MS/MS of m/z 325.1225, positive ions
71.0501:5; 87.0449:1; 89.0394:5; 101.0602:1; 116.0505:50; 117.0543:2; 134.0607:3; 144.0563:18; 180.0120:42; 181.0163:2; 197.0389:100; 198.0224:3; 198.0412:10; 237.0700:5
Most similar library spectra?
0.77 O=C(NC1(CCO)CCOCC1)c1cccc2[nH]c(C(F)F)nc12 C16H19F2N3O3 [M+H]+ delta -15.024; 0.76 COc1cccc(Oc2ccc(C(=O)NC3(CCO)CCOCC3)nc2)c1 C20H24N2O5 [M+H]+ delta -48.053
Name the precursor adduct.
[M+H]+
Chemical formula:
C15H20N2O4S
Q: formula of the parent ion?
C15H21N2O4S+
Fragment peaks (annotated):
197.0389 C8H9N2O2S+, 180.0120 C8H6NO2S+, 116.0505 C8H6N+
Which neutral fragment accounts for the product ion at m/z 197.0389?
C7H12O2
Any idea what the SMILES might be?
Cc1cccc(S(=O)(=O)NC(C)COC2CCOC2)c1C#N
MS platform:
Bruker timsTOF Pro 2
Collision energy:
40 eV
CCS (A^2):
170.5
